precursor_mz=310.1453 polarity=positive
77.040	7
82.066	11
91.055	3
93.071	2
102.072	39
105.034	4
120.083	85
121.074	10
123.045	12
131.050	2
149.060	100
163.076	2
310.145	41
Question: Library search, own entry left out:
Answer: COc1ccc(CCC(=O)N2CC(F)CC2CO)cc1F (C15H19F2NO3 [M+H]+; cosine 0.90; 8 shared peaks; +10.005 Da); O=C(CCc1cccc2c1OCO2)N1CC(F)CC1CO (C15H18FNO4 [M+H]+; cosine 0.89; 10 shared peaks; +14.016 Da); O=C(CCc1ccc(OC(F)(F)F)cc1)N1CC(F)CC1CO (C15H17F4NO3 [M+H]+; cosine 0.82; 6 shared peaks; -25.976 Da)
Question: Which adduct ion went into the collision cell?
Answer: [M+H]+
Question: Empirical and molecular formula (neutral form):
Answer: C16H20FNO4
Question: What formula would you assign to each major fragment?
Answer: 120.083 C5H11FNO+, 102.072 C5H9FN+, 91.055 C7H7+, 82.066 C5H8N+
Question: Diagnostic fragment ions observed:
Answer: 91.055 = benzyl/tropylium
Question: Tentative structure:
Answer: O=C(CCc1ccc2c(c1)OCCO2)N1CC(F)CC1CO
Question: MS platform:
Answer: Bruker timsTOF Pro 2
Question: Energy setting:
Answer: stepped 20/40/60 eV
Question: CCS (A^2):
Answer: 163.0
